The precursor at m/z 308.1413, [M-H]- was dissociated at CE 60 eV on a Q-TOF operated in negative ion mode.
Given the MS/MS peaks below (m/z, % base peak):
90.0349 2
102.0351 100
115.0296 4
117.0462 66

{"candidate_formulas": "C18H19N3O2 (+2.7 ppm), C8H17F2N9O2 (+4.0 ppm), C12H21F2N3O4 (-4.6 ppm), C10H23N5O4S (+4.9 ppm), C14H25ClFNO3 (-6.9 ppm); 26 CHNOPSFCl formulas within 10 ppm", "formula": "C18H19N3O2", "smiles": "COCc1cccc(CNC(=O)CNc2ccc(C#N)cc2)c1"}
